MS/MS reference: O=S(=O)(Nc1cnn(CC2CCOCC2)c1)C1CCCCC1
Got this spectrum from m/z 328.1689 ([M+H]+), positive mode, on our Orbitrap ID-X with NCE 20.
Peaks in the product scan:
97.0646 3
99.0802 27
180.1131 8
182.1288 10
328.1691 100
